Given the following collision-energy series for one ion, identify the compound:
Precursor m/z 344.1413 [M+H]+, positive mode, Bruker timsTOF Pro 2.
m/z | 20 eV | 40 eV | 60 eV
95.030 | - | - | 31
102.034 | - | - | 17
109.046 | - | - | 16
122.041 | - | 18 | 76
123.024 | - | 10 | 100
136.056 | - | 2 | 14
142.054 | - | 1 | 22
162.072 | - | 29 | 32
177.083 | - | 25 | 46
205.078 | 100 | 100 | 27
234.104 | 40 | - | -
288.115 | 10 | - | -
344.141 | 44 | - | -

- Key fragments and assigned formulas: 234.104 C12H13FN3O+, 205.078 C11H10FN2O+, 177.083 C10H10FN2+, 109.046 C7H6F+, 102.034 C7H4N+, 95.030 C6H4F+
- What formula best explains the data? C18H18FN3O3
- Molecular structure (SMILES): C#CCOC(C)C(=O)N1CC(C)(c2nnc(-c3ccccc3F)o2)C1
